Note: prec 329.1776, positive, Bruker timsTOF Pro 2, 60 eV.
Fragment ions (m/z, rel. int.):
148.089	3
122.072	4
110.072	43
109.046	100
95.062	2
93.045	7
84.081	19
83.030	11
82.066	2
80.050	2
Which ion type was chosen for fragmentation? [M+H]+
Anyone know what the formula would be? C18H21FN4O
Report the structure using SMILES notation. Cc1ccc(NC2CCN(C(=O)Cc3cccc(F)c3)CC2)nn1
